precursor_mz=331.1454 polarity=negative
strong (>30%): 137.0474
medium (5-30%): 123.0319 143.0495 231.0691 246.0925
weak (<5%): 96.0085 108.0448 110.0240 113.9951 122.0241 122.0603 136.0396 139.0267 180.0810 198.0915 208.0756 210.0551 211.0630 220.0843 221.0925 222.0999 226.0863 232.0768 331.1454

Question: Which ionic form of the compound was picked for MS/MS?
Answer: [M-H]-
Question: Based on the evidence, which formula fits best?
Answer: C18H21FN2O3
Question: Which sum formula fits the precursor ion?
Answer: C18H20FN2O3-
Question: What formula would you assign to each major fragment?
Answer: 137.0474 C7H7NO2-; 123.0319 C6H5NO2-; 122.0241 C6H4NO2-
Question: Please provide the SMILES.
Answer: c1c(OCc2ccccc2F)c(=O)cc(C)n1CC(=O)NC(C)C
Question: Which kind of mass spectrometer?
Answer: Orbitrap ID-X
Question: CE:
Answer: NCE 30%
